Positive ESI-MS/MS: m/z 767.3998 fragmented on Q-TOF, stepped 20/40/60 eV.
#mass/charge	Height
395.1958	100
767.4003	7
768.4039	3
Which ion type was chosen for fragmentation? [2M+Na]+
What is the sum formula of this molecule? C21H28N2O4
Precursor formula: C42H56N4NaO8+
Calculate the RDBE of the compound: 9
